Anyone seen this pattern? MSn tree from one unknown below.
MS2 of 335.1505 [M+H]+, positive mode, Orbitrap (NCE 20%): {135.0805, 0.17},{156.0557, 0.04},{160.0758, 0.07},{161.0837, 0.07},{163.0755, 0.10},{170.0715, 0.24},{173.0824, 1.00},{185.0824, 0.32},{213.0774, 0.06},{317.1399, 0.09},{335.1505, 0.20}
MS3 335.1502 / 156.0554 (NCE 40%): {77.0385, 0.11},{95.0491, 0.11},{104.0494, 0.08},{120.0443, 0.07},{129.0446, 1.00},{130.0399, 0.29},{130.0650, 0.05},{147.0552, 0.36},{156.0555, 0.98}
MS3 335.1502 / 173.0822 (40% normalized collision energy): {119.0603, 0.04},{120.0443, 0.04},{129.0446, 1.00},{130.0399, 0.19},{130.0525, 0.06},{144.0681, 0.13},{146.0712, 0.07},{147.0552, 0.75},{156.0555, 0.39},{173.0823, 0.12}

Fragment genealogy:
C19H19N4O2+, minus C10H13NO2 gives C9H6N3+
C19H19N4O2+, minus C10H10O2 gives C9H9N4+
FORMULA: C19H18N4O2
NAME: 2-(3,5-dimethylphenoxy)-N'-(2-quinoxalinylmethylene)acetohydrazide
SMILES: Cc1cc(C)cc(OCC(=O)NN=Cc2cnc3ccccc3n2)c1
